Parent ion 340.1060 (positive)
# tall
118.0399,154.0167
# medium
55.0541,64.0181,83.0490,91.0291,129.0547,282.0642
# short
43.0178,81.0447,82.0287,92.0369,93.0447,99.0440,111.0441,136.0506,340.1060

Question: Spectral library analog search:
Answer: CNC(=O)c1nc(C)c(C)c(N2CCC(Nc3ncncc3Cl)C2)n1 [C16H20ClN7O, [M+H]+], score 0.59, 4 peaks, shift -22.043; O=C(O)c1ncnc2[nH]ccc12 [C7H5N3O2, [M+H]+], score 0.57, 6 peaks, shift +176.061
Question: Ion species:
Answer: [M+H]+
Question: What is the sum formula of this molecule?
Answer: C15H18ClN3O4
Question: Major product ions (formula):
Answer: 282.0642 C12H13ClN3O3+, 154.0167 C6H5ClN3+, 118.0399 C6H4N3+, 83.0490 C5H7O+, 55.0541 C4H7+
Question: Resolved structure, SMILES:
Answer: CC1(C)OC2C(n3ccc4c(Cl)ncnc43)OC(CO)C2(C)O1
Question: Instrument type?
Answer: Orbitrap ID-X, MSn scans merged into one pseudo-MS2
Question: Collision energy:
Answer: merged NCE 20/30/40/60
